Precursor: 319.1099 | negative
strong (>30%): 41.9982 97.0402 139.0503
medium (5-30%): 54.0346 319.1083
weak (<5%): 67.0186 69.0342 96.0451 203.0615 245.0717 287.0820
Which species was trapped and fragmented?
[M-H]-
Formulas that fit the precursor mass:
C16H17FN2O4 (-0.2 ppm), C9H23ClFN4O3P (-2.7 ppm), C10H23Cl2FN4O2 (-3.2 ppm), C19H16N2O3 (+3.4 ppm), C9H14F2N8O3 (+4.6 ppm); 28 CHNOPSFCl formulas within 5 ppm
Deduce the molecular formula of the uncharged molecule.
C16H17FN2O4
Ion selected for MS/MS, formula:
C16H16FN2O4-
Name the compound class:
Benzenoids > Benzene and substituted derivatives > Halobenzenes
Give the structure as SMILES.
COC(=O)C1C(c2cccc(F)c2)c2c([nH][nH]c2=O)CC1(C)O
Instrument:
Orbitrap ID-X, MSn scans merged into one pseudo-MS2
CE:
stepped or merged NCE 15/20/30/40/60
